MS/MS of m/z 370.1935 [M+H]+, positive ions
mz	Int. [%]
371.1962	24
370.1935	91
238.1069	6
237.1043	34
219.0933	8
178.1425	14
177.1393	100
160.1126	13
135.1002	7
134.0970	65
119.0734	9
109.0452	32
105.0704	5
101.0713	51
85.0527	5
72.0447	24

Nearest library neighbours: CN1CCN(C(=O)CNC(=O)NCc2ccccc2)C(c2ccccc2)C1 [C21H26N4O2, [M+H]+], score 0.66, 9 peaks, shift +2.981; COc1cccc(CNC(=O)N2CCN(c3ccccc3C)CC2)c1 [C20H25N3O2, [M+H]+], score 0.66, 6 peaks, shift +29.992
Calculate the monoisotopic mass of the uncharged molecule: 369.1853
So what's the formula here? C21H24FN3O2
Fragment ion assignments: 237.1043 C12H14FN2O2+; 134.0970 C9H12N+; 109.0452 C7H6F+; 101.0713 C4H9N2O+; 72.0447 C3H6NO+
What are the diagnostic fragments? 109.0452 = fluorobenzyl
Proposed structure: CN1CCN(C(=O)CNC(=O)Cc2cccc(F)c2)C(c2ccccc2)C1
Which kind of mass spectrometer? Bruker timsTOF Pro 2
Collision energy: 20/40/60 eV combined
Collision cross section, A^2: 187.2
